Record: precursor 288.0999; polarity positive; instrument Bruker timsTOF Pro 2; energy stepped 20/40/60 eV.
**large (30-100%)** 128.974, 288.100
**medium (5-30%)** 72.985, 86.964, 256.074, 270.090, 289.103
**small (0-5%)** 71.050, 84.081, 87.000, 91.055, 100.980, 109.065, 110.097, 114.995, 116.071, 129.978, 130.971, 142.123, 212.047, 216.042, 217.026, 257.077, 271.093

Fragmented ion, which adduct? [M+H]+
So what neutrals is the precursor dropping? H2O (water) to 270.090, CH4O (methanol) to 256.074
Top-ranked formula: C13H18ClNO4
Which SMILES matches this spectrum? CC1(C)CN(C(=O)c2ccoc2Cl)CC(COC)O1
